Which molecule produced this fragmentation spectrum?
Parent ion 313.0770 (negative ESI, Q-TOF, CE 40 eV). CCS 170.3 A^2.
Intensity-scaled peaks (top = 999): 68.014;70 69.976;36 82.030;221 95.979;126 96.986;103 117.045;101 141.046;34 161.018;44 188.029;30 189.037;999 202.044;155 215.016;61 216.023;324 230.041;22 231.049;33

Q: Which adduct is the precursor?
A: [M-H]-
Q: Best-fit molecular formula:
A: C15H14N4O2S
Q: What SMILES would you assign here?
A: CSc1cnn(-c2ccccc2)c1NC(=O)Cc1ccon1
